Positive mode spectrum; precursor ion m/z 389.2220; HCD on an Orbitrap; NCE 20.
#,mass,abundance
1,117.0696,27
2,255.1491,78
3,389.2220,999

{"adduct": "[M+H]+", "neutral_mass": "388.2151", "candidate_formulas": "C17H29F5N2O2 (-0.5 ppm), C25H28N2O2 (-0.9 ppm), C20H31F3N2S (-3.3 ppm), C14H30F2N4O6 (+3.6 ppm), C19H33ClN2O4 (+4.7 ppm); 30 CHNOPSFCl formulas within 5 ppm", "formula": "C25H28N2O2", "smiles": "C1OC(C2(C3=NC(Cc4ccccc4)CO3)CCCC2)=NC1Cc1ccccc1"}
